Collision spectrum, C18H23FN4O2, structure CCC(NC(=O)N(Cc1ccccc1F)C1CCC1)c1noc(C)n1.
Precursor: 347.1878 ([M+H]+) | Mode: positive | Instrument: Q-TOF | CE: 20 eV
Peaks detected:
(109.046, 100) "C7H6F+"
(180.119, 19) "C11H15FN+"
(206.098, 24) "C12H13FNO+"
(347.188, 6) "C18H24FN4O2+"
